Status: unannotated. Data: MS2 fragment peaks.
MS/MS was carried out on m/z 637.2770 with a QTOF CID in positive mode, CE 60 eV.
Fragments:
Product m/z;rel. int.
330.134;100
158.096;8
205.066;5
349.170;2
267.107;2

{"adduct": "[2M+Na]+", "precursor_ion": "C34H34N10NaO2+", "fragments": "330.134 C17H17N5NaO+", "formula": "C17H17N5O", "rdbe": "12", "groups": "amide; pyridine; pyrazole", "smiles": "Cc1cccc(C(=O)Nc2ccc(-n3nc(C)cc3C)nc2)n1", "name": "N-[6-(3,5-dimethyl-1H-pyrazol-1-yl)pyridin-3-yl]-6-methylpyridine-2-carboxamide"}
